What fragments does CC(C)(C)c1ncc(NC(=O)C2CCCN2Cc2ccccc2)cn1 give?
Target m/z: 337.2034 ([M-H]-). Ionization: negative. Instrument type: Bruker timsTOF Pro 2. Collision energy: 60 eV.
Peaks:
- +++, over 30%: 134.073 [C7H8N3-]	135.080	150.104 [C8H12N3-]
- ++, 5 to 30%: 162.069 [C8H8N3O-]
- +, up to 5%: 107.061 [C6H7N2-]	123.092 [C7H11N2-]
CCS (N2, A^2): 195.9
